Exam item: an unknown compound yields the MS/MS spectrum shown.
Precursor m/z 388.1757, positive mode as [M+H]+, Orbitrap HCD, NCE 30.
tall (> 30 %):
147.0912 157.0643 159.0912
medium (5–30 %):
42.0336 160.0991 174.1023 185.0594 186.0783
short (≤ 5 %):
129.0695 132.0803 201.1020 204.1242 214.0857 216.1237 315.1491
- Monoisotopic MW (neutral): 387.1695
- What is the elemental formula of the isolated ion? C22H22N5O2+
- Fragment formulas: 185.0594 C12H9O2+; 157.0643 C11H9O+; 129.0695 C10H9+; 42.0336 C2H4N+
- Annotation, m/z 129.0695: C10H9+
- Precursor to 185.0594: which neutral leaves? C10H13N5
- Candidate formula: C22H21N5O2
- IHD? 15
- What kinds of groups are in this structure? amide; benzene ring
- Putative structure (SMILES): Cc1ccc(-n2nnnc2CNC(=O)COc2ccc3ccccc3c2)cc1C
